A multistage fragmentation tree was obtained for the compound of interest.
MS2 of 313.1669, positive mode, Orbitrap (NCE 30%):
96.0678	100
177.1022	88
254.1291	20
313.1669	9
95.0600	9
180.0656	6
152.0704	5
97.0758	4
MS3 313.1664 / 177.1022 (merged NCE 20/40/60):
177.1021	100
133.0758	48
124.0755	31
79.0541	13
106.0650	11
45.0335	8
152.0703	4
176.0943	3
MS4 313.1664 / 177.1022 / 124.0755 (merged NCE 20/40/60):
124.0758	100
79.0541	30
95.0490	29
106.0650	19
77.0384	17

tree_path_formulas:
C17H21N4O2+, minus C7H8N2O gives C10H13N2O+, minus C3H3N gives C7H10NO+
adduct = [M+H]+
formula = C17H20N4O2
smiles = CC(=O)Nc1c(OCc2cncn2C)n(C)c2c(C)cccc12
